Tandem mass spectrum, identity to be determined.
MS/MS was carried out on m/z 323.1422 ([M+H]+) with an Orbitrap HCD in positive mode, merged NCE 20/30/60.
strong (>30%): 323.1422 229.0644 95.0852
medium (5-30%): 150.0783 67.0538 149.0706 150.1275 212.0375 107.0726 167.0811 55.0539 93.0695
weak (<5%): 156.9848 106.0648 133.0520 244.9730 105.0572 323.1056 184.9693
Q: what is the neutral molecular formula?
C16H22N2O3S
Structural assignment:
c1(C(=O)NC2CC3CCC2C3)ccc(N(C)S(C)(=O)=O)cc1
What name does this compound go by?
N-bicyclo[2.2.1]hept-2-yl-4-[methyl(methylsulfonyl)amino]benzamide
